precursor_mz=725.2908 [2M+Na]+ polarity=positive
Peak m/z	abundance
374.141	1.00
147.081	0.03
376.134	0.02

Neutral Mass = 351.1504
Formula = C18H25NO4S
Fragments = 374.141 C18H25NNaO4S+, 147.081 C10H11O+
Groups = sulfonamide; benzene ring
Smiles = O=S(=O)(CCc1ccc2c(c1)CCO2)N1CCOCC2(CCC2)C1
Instrument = Bruker timsTOF Pro 2
Collision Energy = 60 eV
Ccs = 251.8
